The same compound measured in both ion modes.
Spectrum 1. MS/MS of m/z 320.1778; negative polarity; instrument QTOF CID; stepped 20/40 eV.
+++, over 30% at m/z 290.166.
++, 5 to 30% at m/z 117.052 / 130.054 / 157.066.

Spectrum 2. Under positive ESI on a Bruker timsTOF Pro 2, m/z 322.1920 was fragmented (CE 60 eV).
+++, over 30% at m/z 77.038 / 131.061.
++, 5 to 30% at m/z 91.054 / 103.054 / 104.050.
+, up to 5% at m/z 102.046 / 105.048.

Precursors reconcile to 321.1851 from 320.1778 as [M-H]-; 321.1847 from 322.1920 as [M+H]+.
{"formula": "C20H23N3O", "fragments": "from the [M+H]+ precursor, 131.061 C8H7N2+, 103.054 C8H7+, 102.046 C8H6+, 91.054 C7H7+, 77.038 C6H5+", "smiles": "OCC1(c2ccccc2)CCCN(Cc2ccc3cn[nH]c3c2)C1"}
